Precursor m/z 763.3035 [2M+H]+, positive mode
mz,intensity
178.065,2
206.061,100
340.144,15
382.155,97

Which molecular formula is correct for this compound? C24H19N3O2
Parent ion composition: C48H39N6O4+
Assigned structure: N#Cc1ccccc1-c1ccccc1C(=O)Nc1ccc2c(c1)CCN2C(C)=O
Instrument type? Bruker timsTOF Pro 2
Collision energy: stepped 20/40/60 eV
Collision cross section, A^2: 275.5
